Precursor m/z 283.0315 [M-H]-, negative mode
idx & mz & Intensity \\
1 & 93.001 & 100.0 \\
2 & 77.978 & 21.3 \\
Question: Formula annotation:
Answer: C12H13ClN2O2S
Question: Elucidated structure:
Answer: CS(=O)(=O)CCNc1ccnc2ccc(Cl)cc12
Question: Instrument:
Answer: Bruker timsTOF Pro 2
Question: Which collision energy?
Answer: 40 eV
Question: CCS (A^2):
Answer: 171.4
